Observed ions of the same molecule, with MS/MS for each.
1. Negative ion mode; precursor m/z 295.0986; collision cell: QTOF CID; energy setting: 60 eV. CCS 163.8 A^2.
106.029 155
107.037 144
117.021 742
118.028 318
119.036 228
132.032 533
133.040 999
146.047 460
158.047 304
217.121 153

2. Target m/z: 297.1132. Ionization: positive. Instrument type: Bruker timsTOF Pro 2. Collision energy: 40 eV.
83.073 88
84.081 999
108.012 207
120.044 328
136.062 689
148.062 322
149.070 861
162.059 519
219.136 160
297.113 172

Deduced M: 296.1059 from 295.0986 as [M-H]-, 296.1059 from 297.1132 as [M+H]+.
1. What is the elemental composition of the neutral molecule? C11H16N6O2S
2. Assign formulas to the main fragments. from the [M-H]- precursor, 158.047 C7H4N5-, 146.047 C6H4N5-, 132.032 C5H2N5-, 119.036 C5H3N4-, 117.021 C5HN4-
3. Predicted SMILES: CS(=O)(=O)N1CCCC1CNc1ncnc2nc[nH]c12
